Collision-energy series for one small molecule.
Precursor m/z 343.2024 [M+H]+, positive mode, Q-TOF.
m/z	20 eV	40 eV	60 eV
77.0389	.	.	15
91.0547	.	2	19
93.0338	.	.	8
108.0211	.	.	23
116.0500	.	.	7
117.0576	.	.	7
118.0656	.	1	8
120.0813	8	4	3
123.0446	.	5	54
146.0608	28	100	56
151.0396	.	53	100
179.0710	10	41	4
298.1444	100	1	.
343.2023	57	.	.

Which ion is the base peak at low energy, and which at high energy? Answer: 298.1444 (C18H20NO3+) and 151.0396 (C8H7O3+), respectively.
Which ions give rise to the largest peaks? 298.1444 C18H20NO3+, 179.0710 C10H11O3+, 151.0396 C8H7O3+, 146.0608 C9H8NO+, 123.0446 C7H7O2+, 91.0547 C7H7+, 77.0389 C6H5+. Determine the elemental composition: C20H26N2O3. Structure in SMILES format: CCOc1ccc(C(=O)Nc2ccc(C)cc2CN(C)C)cc1OC.
